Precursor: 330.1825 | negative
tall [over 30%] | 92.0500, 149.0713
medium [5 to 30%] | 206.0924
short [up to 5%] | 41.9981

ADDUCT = [M-H]-
NEUTRAL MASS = 331.1896
FORMULA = C18H25N3O3
DIAGNOSTIC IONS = 41.9981 = cyanate
GROUPS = amide; benzene ring
SMILES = CNC(=O)c1ccc(NC(=O)CNC(=O)CCC2CCCC2)cc1
INSTRUMENT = Orbitrap ID-X
COLLISION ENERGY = NCE 60
